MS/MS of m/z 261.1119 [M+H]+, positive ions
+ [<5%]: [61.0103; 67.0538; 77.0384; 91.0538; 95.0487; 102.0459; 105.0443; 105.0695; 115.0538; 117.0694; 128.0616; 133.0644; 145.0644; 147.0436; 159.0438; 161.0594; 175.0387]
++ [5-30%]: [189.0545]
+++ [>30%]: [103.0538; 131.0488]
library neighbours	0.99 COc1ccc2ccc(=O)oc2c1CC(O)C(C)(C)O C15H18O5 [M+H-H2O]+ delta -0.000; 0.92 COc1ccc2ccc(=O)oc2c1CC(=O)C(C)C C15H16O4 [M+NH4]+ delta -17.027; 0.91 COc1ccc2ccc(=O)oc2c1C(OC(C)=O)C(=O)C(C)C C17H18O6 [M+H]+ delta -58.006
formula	C15H16O4
fragments	189.0545 C11H9O3+; 131.0488 C9H7O+; 103.0538 C8H7+
class	Phenylpropanoids and polyketides / Coumarins and derivatives
np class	Shikimates and Phenylpropanoids > Coumarins
groups	methoxy, benzene ring, epoxide
smiles	COc1ccc2ccc(=O)oc2c1CC1OC1(C)C
name	Meranzin
reported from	Murraya gleniei, Murraya paniculata, Murraya exotica, among others
instrument	Orbitrap ID-X
collision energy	60% (normalized)
